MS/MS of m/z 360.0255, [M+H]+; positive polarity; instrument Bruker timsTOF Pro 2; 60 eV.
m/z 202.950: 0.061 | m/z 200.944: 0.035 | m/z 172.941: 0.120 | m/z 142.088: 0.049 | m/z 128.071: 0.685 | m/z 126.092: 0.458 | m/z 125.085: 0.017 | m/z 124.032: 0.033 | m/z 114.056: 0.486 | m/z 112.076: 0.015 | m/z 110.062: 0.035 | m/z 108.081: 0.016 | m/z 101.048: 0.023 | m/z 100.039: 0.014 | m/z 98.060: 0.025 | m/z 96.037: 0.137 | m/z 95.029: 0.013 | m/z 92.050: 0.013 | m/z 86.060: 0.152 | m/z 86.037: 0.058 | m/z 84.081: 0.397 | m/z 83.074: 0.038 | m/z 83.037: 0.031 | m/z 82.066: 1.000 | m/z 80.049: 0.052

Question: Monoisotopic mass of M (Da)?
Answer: 359.0168
Question: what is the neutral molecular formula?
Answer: C14H15BrFNO4
Question: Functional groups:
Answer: carboxylic acid, amide, benzene ring, piperidine, aryl fluoride, aryl bromide
Question: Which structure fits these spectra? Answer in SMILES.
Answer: O=C(O)C1CCN(C(=O)COc2ccc(Br)cc2F)CC1
Question: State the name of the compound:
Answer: 1-[2-(4-bromo-2-fluorophenoxy)acetyl]piperidine-4-carboxylic acid
